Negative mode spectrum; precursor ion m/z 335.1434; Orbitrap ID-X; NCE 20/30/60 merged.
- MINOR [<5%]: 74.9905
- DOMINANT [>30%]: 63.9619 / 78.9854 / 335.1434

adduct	[M-H]-
candidate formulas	C17H24N2O3S (-0.3 ppm), C10H24N8OS2 (-2.3 ppm), C17H22ClFN4 (-3.1 ppm); 24 CHNOPSFCl formulas within 5 ppm
formula	C17H24N2O3S
fragments	78.9854 CH3O2S-; 74.9905 C2H3OS-; 63.9619 O2S-
smiles	C1CC(Cc2ccccc2)CCN1C(=O)NC1CCS(=O)(=O)C1
